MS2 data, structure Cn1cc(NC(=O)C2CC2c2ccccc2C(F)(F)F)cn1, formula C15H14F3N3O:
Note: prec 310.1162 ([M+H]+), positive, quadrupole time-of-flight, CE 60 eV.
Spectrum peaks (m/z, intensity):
115.055 [66]; 116.062 [43]; 144.057 [51]; 145.045 [100]; 164.044 [76]; 165.051 [56]; 193.046 [51]; 195.042 [34]
